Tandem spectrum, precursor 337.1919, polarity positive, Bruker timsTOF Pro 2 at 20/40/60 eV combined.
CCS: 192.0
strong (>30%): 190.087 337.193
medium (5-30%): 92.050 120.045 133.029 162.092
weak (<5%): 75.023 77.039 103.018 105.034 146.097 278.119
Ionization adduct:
[M+H]+
Lost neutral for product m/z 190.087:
C10H13N
Elemental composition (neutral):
C21H24N2O2
Inferred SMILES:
CCCNC(=O)c1cccc(C(=O)N2CCc3cc(C)c(C)cc32)c1
